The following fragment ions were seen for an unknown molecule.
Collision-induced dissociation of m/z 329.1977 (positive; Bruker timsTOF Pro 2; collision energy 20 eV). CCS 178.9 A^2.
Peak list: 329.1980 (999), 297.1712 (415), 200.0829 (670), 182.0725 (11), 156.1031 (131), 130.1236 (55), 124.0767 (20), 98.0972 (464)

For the [M+H]+ case the neutral comes to 329.1977 - 1.0073 = 328.1904 Da.
Neutral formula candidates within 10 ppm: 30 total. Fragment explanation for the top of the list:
C18H24N4O2 +1.5 ppm, 100%
C15H25FN4O3 -2.0 ppm, 100%
C16H29N2O3P -3.5 ppm, 100%
C17H29ClN2O2 -4.1 ppm, 100%
Coverage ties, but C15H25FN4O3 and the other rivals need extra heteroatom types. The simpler C18H24N4O2 is right (+1.5 ppm; RDBE 9).
Fragment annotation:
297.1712 C17H21N4O+, loss of methanol (CH4O)
200.0829 C11H10N3O+, loss of C7H15NO
156.1031 C8H14NO2+, loss of C10H11N3
130.1236 C7H16NO+, loss of C11H9N3O
98.0972 C6H12N+, loss of C12H13N3O2
Hence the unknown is c1ccc(-c2nn(C)cc2NC(=O)N2CCCC(C)(OC)C2)cc1, corresponding to C18H24N4O2.
